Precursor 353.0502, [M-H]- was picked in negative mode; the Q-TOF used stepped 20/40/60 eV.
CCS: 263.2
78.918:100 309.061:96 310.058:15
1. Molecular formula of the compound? C15H19BrN2O3
2. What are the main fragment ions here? 309.061 C14H18BrN2O-, 78.918 Br-
3. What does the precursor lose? CO2 (carbon dioxide) to 309.061
4. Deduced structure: CC(=O)NC1CCCN(C(C(=O)O)c2cccc(Br)c2)C1
5. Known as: 2-(3-bromophenyl)-2-(3-acetamidopiperidin-1-yl)acetic acid
